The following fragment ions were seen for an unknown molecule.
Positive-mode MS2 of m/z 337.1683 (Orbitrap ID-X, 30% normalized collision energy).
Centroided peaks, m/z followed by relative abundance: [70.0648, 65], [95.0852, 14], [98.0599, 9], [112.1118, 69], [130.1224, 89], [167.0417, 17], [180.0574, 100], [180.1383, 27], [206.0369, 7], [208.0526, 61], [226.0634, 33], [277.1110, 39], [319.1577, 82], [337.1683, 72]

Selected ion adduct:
[M+H]+
Neutral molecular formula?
C18H25ClN2O2
Best-matching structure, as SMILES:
c1(N2CCC(C(=O)N3CCCC3CC(C)O)C2)ccccc1Cl
State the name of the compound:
1-{1-[1-(2-chlorophenyl)pyrrolidine-3-carbonyl]pyrrolidin-2-yl}propan-2-ol
